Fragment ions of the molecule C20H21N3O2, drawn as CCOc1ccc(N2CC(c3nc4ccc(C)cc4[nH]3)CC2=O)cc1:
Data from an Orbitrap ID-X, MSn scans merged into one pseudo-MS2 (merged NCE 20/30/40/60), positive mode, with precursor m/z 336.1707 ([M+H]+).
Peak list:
150.091 100 C9H12NO+
187.087 86 C11H11N2O+
122.060 75 C7H8NO+
192.021 69
145.076 59 C9H9N2+
94.041 44 C6H6O+
164.026 23
336.170 23 C20H22N3O2+
65.038 20 C5H5+
129.057 14 C9H7N+
159.092 14 C10H11N2+
128.049 14 C9H6N+
128.107 14
145.133 13
118.065 13 C8H8N+
100.076 11
